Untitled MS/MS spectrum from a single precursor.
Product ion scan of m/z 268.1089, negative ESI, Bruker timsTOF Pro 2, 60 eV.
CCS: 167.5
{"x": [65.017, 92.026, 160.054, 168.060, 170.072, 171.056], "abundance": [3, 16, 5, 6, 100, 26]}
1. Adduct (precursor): [M-H]-
2. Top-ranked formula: C15H15N3O2
3. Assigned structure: O=C(Nc1ccnc(-c2ccccc2)n1)C1CCOC1
